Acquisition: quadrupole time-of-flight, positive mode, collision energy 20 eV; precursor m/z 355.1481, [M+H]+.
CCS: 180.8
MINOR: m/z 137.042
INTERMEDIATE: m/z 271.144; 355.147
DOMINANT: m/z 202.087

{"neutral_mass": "354.1402", "candidate_formulas": "C20H22N2O2S (+1.8 ppm), C14H27ClN2O4S (+8.0 ppm), C17H23F5S (-9.1 ppm); 80 CHNOPSFCl formulas within 10 ppm", "formula": "C20H22N2O2S", "precursor_ion": "C20H23N2O2S+", "fragments": "271.144 C16H19N2O2+, 202.087 C12H12NO2+", "groups": "amide, lactam, benzene ring, pyrrolidine, thiophene", "smiles": "C1CCN(Cc2ccc(C(=O)N3CCCC3c3cccs3)cc2)C1=O"}
